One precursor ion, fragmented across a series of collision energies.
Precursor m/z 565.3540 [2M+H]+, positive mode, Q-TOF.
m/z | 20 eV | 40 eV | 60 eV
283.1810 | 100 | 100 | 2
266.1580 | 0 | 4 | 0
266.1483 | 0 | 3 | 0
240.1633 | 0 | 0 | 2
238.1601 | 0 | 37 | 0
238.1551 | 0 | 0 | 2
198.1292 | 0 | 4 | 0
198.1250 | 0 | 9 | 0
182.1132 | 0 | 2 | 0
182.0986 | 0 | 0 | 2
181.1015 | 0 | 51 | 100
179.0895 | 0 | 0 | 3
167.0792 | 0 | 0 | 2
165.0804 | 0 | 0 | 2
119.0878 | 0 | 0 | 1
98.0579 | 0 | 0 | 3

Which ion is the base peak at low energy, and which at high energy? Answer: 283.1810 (C18H23N2O+) and 181.1015 (C14H13+), respectively.
FRAGMENTS	283.1810 C18H23N2O+, 238.1601 C17H20N+, 181.1015 C14H13+
FORMULA	C18H22N2O
SMILES	Cc1cccc(-c2cccc(CNC(=O)C(C)(C)N)c2)c1
NAME	2-amino-2-methyl-N-({3'-methyl-[1,1'-biphenyl]-3-yl}methyl)propanamide
